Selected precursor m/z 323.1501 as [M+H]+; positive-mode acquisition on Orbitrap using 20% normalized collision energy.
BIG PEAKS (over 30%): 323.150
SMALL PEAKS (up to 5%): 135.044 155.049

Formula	C18H18N4O2
Precursor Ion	C18H19N4O2+
Smiles	c1(C(=O)NCc2cncc(-c3cnn(C)c3)c2)ccc(OC)cc1
